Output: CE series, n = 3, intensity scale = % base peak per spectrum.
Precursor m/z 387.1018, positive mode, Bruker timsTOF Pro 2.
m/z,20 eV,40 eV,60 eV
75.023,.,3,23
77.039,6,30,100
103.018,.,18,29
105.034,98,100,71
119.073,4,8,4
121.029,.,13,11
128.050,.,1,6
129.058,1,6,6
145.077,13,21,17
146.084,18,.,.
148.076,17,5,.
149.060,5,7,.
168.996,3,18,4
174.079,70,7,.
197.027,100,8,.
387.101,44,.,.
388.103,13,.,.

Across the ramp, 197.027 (C9H9O3S+) is the base peak at the low end and 77.039 (C6H5+) at the high end.
Adduct: [M+H]+
Fragments: 197.027 C9H9O3S+; 174.079 C10H10N2O+; 168.996 C7H5O3S+; 146.084 C9H10N2+; 145.077 C9H9N2+; 121.029 C7H5O2+; 105.034 C7H5O+; 103.018 C7H3O+
Formula: C19H18N2O5S
Smiles: CCOC(=O)c1ccc(S(=O)(=O)Nc2c(C)noc2-c2ccccc2)cc1
